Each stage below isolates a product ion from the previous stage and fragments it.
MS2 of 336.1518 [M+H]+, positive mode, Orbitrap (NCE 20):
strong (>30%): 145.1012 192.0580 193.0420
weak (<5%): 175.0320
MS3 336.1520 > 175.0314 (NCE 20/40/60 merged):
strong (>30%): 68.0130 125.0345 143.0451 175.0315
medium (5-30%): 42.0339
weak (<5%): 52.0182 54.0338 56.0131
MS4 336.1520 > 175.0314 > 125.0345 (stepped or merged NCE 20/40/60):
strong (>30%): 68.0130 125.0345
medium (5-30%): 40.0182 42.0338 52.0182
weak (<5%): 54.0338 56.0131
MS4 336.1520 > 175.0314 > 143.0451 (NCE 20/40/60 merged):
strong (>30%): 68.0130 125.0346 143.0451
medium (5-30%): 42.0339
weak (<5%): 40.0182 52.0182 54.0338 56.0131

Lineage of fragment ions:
C17H20F2N3O2+ -(C11H15N)-> C6H5F2N2O2+ -(CF2)-> C5H5N2O2+
Formula	C17H19F2N3O2
Smiles	Cn1nc(C(=O)NC2(C)CCCc3ccccc32)cc1OC(F)F
